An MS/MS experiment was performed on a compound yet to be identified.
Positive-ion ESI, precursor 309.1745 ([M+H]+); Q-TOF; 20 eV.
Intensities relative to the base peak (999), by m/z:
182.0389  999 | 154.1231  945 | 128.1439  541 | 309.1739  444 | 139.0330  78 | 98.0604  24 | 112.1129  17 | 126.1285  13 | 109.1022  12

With [M+H]+ as the ion type, we get M = 309.1745 - 1.0073 = 308.1672.
Mass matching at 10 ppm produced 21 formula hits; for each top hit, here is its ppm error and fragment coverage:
C15H24N4OS +0.5 ppm, 99%
C14H26ClFN2O2 +1.8 ppm, 96%
C11H24N4O6 -7.7 ppm, 58%
Fragment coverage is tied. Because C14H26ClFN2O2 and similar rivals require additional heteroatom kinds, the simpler C15H24N4OS is chosen (+0.5 ppm; RDBE 6).
Assign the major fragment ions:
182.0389 C7H8N3OS+, loss of C8H17N
154.1231 C9H16NO+, loss of C6H9N3S
139.0330 C6H7N2S+, loss of C9H18N2O
128.1439 C8H18N+, loss of C7H7N3OS
Cleavage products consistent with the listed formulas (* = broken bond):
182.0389 *C(=O)NCc1nnc(C2CC2)s1
154.1231 *C(=O)N1CCCCC1C(C)C
139.0330 *Cc1nnc(C2CC2)s1
128.1439 *N1CCCCC1C(C)C
Hence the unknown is CC(C)C1CCCCN1C(=O)NCc1nnc(C2CC2)s1, corresponding to C15H24N4OS.
